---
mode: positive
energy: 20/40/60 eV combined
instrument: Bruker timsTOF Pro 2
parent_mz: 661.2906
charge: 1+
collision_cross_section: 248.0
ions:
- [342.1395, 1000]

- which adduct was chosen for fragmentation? [2M+Na]+
- Which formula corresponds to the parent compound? C17H19F2N3O
